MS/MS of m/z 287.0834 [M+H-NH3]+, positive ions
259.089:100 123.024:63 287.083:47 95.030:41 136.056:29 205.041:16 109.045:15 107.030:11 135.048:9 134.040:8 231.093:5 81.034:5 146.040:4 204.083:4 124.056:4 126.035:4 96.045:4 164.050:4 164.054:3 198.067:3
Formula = C15H14FN3O3
Fragments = 259.089 C14H12FN2O2+, 205.041 C10H6FN2O2+, 136.056 C8H7FN+, 109.045 C7H6F+, 95.030 C6H4F+
Groups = amide; benzene ring; aryl fluoride
Smiles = NC(=O)C1CCC1C(=O)Nc1cc(-c2cccc(F)c2)on1
Instrument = Bruker timsTOF Pro 2
Collision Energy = stepped 20/40/60 eV
Ccs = 161.8
